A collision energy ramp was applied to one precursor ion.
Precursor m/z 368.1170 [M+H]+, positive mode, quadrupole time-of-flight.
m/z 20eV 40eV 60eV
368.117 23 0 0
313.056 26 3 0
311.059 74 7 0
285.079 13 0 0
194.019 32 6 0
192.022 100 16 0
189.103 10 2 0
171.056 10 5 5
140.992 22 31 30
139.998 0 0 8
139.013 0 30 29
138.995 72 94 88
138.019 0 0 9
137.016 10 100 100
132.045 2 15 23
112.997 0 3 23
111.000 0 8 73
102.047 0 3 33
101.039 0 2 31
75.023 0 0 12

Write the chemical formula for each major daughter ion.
311.059 C17H12ClN2O2+; 285.079 C16H14ClN2O+; 192.022 C10H7ClNO+; 189.103 C11H13N2O+; 132.045 C8H6NO+; 111.000 C6H4Cl+; 75.023 C6H3+
Assigned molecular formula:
C20H18ClN3O2
Structural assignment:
C=CCNC(=O)c1ccccc1NCc1ncc(-c2ccccc2Cl)o1
